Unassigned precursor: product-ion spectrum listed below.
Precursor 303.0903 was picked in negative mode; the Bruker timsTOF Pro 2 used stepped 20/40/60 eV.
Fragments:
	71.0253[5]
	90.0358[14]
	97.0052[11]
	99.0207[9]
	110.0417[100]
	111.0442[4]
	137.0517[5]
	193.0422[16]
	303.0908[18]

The [M-H]- assignment implies a neutral mass of 303.0903 + 1.0073 = 304.0976 Da.
With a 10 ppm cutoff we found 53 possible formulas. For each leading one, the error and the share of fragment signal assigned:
C14H13FN4O3 +1.3 ppm, 100%
C11H14F2N4O4 -2.4 ppm, 100%
C14H16N4O2S -6.0 ppm, 100%
Coverage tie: C14H13FN4O3 and C11H14F2N4O4. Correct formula C14H13FN4O3, mass error +1.3 ppm, RDBE 10.
Taking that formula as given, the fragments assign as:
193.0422 C9H6FN2O2-, loss of C5H6N2O
137.0517 C7H6FN2-, loss of C7H6N2O3
110.0417 C6H5FN-, loss of C8H7N3O3
71.0253 C2H3N2O-, loss of C12H9FN2O2
Matched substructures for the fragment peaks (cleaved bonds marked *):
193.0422 *CNC(=O)C(=O)Nc1cccc(F)c1
110.0417 *Nc1cccc(F)c1
71.0253 *c1noc(*)n1
Taken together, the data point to O=C(NCc1nc(C2CC2)no1)C(=O)Nc1cccc(F)c1 (C14H13FN4O3).
